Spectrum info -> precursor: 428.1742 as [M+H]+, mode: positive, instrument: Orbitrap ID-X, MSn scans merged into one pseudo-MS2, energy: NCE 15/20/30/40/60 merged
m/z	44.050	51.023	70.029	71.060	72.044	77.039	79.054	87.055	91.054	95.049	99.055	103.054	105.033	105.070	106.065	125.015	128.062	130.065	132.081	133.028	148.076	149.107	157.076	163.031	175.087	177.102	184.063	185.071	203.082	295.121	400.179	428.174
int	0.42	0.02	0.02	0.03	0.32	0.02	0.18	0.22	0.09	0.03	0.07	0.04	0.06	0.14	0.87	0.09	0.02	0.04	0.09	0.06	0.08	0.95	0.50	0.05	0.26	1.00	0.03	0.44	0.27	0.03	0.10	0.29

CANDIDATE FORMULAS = C16H25F4N5O2S (+1.0 ppm), C23H26ClN3O3 (+1.5 ppm), C14H31ClN7O2PS (-3.9 ppm); 73 CHNOPSFCl formulas within 5 ppm
FORMULA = C23H26ClN3O3
FRAGMENTS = 177.102 C10H13N2O+, 149.107 C9H13N2+, 106.065 C7H8N+
RDBE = 12
SMILES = O=C1NCCN(C(=O)NCC2(c3cccc(Cl)c3)CCOCC2)C1c1ccccc1
